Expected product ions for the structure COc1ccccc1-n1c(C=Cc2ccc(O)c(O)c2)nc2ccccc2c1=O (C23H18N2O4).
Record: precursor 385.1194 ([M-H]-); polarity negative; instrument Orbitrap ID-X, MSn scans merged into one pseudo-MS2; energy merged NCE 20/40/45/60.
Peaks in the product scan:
ions <- data.frame(mz = c(160.0400, 204.0688, 225.0551, 232.0635, 233.0713, 325.0969, 353.0915, 369.0868, 385.1177),
  RelativeIntensity = c(3, 4, 22, 51, 85, 8, 24, 4, 100),
  assignment = c(NA, "C14H8N2-", NA, NA, "C15H9N2O-", "C21H13N2O2-", "C22H13N2O3-", "C22H13N2O4-", "C23H17N2O4-"))
